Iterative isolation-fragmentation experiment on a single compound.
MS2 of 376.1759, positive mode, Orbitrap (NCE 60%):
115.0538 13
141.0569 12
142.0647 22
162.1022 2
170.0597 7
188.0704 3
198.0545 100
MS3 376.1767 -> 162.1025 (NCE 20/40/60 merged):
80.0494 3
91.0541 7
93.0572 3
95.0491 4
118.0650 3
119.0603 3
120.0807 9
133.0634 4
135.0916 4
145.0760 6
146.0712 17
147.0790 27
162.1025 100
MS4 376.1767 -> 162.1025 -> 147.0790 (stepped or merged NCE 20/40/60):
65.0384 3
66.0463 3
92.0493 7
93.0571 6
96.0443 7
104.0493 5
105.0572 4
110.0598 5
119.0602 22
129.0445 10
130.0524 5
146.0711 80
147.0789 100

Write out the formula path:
C21H22N5O2+ -(C12H10N2O2)-> C9H12N3+ -(CH3)-> C8H9N3+
1. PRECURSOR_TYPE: [M+H]+
2. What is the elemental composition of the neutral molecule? C21H21N5O2
3. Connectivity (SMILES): Nc1nccc(C2CCCN(C(=O)c3ccc(Oc4cccnc4)cc3)C2)n1
